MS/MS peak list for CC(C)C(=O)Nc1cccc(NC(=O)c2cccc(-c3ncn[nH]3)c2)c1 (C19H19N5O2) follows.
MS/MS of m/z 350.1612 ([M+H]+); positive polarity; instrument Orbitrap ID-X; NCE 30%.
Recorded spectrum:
mz:110.060 int:8; mz:146.071 int:4; mz:172.051 int:18; mz:280.119 int:100; mz:332.150 int:3
